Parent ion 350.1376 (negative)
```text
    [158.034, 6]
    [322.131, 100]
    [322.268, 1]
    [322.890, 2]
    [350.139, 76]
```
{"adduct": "[M-H]-", "neutral_mass": "351.1444", "formula": "C17H17N7O2", "groups": "amide, benzene ring, pyridine, morpholine", "name": "6-(morpholin-4-yl)-N-[3-(1H-1,2,3,4-tetrazol-1-yl)phenyl]pyridine-3-carboxamide", "smiles": "O=C(Nc1cccc(-n2cnnn2)c1)c1ccc(N2CCOCC2)nc1", "instrument": "Bruker timsTOF Pro 2", "collision_energy": "20 eV", "ccs": "200.0"}
